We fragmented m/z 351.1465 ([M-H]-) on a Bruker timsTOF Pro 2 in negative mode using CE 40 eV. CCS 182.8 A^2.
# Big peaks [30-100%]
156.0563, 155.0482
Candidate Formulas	C19H20N4O3 (+0.7 ppm), C12H26ClN6O2P (-1.6 ppm), C8H23ClF2N8O3 (-3.4 ppm), C17H19F3N4O (+7.6 ppm); 60 CHNOPSFCl formulas within 10 ppm
Formula	C19H20N4O3
Precursor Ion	C19H19N4O3-
Fragments	156.0563 C9H6N3-
Smiles	O=C(C1CCC(c2nc(-c3cc4ccccc4[nH]3)no2)O1)N1CCCC1
